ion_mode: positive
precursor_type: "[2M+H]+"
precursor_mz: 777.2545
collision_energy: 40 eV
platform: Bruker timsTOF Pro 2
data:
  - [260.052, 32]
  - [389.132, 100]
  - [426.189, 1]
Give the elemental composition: C20H18F2N2O4. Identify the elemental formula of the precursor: C40H37F4N4O8+.
